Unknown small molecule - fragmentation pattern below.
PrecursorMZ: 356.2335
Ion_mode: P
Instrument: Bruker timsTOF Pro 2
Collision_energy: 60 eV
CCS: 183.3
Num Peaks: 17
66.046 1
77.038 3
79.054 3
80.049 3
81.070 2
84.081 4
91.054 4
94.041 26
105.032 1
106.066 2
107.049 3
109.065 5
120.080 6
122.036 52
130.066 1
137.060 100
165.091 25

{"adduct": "[M+H]+", "formula": "C21H29N3O2", "name": "[(3-ethoxy-4-methoxyphenyl)methyl]({[(2R,3S)-1-methyl-2-(pyridin-3-yl)pyrrolidin-3-yl]methyl})amine", "smiles": "O(CC)c1cc(CNCC2CCN(C)C2c2cccnc2)ccc1OC"}
